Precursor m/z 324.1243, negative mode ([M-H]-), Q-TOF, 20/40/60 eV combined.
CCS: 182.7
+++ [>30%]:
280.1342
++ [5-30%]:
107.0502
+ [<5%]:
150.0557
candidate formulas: C19H19NO4 (+0.5 ppm), C12H19N7O2S (-1.6 ppm), C10H24N5O3PS (-6.7 ppm); 46 CHNOPSFCl formulas within 10 ppm
formula: C19H19NO4
smiles: O=C(Cc1ccc(O)cc1)N1CCC(C(=O)O)(c2ccccc2)C1
